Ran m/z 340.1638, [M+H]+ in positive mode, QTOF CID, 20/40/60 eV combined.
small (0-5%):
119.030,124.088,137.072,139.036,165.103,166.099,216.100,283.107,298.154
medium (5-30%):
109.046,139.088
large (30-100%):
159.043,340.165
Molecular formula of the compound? C17H20F3N3O
Structure, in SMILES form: Cc1nnc(C2CCCN(Cc3ccccc3C(F)(F)F)C2C)o1
